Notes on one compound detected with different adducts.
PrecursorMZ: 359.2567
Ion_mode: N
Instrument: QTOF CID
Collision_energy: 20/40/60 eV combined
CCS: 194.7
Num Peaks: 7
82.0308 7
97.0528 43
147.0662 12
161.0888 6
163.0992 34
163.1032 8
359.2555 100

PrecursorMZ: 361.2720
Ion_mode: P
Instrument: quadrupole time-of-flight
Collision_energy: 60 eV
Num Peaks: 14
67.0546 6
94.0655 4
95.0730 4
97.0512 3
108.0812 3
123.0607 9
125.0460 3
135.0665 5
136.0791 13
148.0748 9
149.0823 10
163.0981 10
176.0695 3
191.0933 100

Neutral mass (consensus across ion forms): 360.2640 from 359.2567 as [M-H]-, 360.2647 from 361.2720 as [M+H]+
{"formula": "C19H32N6O", "fragments": "from the [M+H]+ precursor, 191.0933 C9H11N4O+; 163.0981 C8H11N4+; 149.0823 C7H9N4+; 148.0748 C9H10NO+; 67.0546 C5H7+", "smiles": "CC1=C(C(=O)NCC2(N(C)C)CCCCCC2)C(C)n2ncnc2N1C"}
